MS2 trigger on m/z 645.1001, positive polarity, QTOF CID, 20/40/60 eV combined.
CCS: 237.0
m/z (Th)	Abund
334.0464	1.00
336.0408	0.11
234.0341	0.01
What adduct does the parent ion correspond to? [2M+Na]+
Proposed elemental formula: C13H14FN3OS2
RDBE: 8
